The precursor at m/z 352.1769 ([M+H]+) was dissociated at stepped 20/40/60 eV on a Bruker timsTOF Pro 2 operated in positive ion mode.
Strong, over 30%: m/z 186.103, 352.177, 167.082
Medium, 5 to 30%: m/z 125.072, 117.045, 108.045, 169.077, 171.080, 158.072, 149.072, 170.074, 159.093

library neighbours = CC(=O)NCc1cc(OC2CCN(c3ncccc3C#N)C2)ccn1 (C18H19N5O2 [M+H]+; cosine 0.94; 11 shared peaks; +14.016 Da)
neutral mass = 351.1695
formula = C19H21N5O2
fragments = 186.103 C11H12N3+; 169.077 C11H9N2+; 167.082 C8H11N2O2+; 158.072 C9H8N3+; 149.072 C8H9N2O+; 125.072 C6H9N2O+; 117.045 C7H5N2+; 108.045 C6H6NO+
smiles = CC(=O)NCc1cc(OC2CCN(c3nccc(C)c3C#N)C2)ccn1
